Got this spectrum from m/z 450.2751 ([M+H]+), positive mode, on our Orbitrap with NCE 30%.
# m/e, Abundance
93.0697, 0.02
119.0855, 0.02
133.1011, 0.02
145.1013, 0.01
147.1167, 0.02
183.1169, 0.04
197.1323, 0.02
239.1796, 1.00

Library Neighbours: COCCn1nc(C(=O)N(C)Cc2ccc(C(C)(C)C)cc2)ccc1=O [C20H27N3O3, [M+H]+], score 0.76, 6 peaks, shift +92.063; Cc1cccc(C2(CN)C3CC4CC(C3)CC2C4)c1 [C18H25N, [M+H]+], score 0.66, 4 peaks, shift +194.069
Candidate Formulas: C27H35N3O3 (0.0 ppm), C21H36N7O2P (+2.3 ppm), C15H38F2N7O4P (-2.8 ppm); 35 CHNOPSFCl formulas within 5 ppm
Formula: C27H35N3O3
Precursor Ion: C27H36N3O3+
Rdbe: 12
Smiles: Cc1ccc(C23CC4CC(CC(C(=O)N5CCC6(CC5)NC(=O)N(C)C6=O)(C4)C2)C3)cc1C
